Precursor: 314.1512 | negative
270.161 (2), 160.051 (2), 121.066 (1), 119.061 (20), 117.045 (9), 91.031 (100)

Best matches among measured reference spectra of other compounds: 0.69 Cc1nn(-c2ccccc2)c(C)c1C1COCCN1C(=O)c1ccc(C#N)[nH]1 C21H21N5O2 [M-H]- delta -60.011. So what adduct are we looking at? [M-H]-. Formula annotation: C17H21N3O3. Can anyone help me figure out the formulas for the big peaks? 119.061 C7H7N2-, 117.045 C7H5N2-, 91.031 C5H3N2-. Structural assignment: C1CCCC2(C(=O)O)CN(C(=O)c3ccnc(C4CC4)n3)CC12. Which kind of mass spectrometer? Bruker timsTOF Pro 2. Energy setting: 60 eV. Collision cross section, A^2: 182.7.
